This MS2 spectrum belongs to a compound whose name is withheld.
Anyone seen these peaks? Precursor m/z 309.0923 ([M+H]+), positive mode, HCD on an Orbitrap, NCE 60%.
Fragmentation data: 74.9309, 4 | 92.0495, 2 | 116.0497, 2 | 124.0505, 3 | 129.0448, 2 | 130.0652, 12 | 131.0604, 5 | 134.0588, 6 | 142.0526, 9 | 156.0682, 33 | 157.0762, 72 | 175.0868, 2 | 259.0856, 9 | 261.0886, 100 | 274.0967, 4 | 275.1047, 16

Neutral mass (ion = [M+H]+): 309.0923 - 1.0073 = 308.0850 Da.
32 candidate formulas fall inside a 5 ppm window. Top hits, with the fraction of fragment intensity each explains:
C12H13FN6OS -1.7 ppm, 59%
C15H12N6S +2.0 ppm, 97%
C7H13F5N6S +2.5 ppm, 79%
Taking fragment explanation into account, C15H12N6S ranks highest (+2.0 ppm; RDBE 13).
Which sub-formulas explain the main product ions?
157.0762 C10H9N2+, loss of C5H4N4S
156.0682 C10H8N2+, loss of C5H5N4S
142.0526 C9H6N2+, loss of C6H7N4S
131.0604 C8H7N2+, loss of C7H6N4S
Pretty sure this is 2-methyl-3-[(9H-purin-6-ylsulfanyl)methyl]quinoxaline, C15H12N6S, SMILES Cc1nc2ccccc2nc1CSc1ncnc2nc[nH]c12.
